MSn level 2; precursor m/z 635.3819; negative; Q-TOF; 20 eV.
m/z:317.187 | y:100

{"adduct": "[2M-H]-", "formula": "C18H26N2O3", "fragments": "317.187 C18H25N2O3-"}
